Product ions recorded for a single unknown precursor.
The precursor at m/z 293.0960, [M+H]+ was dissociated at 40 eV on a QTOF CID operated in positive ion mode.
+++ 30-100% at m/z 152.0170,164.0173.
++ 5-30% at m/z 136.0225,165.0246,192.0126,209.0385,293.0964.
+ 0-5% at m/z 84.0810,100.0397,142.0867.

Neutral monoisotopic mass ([M+H]+): 293.0960 - 1.0073 = 292.0887 Da
Accurate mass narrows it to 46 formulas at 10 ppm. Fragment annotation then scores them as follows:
C6H18ClFN6O2S +0.9 ppm, 85%
C14H16N2O3S +1.9 ppm, 100%
C11H17FN2O4S -2.0 ppm, 72%
C9H17ClN6OS +4.8 ppm, 80%
C8H17N6O2PS +5.5 ppm, 100%
Rather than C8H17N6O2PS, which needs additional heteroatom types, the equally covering C14H16N2O3S is selected (+1.9 ppm, RDBE 8).
Fragments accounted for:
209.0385 C9H9N2O2S+, loss of C5H8O
192.0126 C9H6NO2S+, loss of C5H11NO
165.0246 C8H7NOS+, loss of C6H10NO2
164.0173 C8H6NOS+, loss of C6H11NO2
152.0170 C7H6NOS+, loss of C7H11NO2
The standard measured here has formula C14H16N2O3S and structure s1ccc2c1c(=O)ccn2CC(=O)NCC1CCCO1.
